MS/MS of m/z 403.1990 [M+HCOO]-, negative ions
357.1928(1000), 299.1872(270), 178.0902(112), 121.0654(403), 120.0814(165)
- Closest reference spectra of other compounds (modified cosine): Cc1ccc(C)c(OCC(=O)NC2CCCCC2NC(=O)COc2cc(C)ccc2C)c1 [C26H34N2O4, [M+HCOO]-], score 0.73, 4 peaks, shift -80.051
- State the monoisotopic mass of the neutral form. 358.2005
- Based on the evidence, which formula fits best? C19H26N4O3
- SMILES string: Cc1cccc(C)c1OCC(=O)NCC1CC(c2nncn2C)CC1O
- Instrument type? Bruker timsTOF Pro 2
- Collision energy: 20/40/60 eV combined
- CCS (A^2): 193.2
